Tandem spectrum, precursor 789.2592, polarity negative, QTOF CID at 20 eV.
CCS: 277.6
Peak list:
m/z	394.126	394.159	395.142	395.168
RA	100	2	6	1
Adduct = [2M-H]-
Formula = C18H25N3O3S2
Fragments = 394.126 C18H24N3O3S2-
